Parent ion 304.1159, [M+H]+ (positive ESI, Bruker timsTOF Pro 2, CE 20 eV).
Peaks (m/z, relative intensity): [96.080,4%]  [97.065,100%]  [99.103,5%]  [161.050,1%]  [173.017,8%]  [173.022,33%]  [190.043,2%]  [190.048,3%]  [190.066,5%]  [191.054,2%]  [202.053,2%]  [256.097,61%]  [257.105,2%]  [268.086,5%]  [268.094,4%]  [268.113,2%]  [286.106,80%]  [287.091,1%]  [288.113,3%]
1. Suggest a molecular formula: C14H16F3NO3
2. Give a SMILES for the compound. O=C(NCC1(O)CCOCC1)c1ccc(C(F)(F)F)cc1
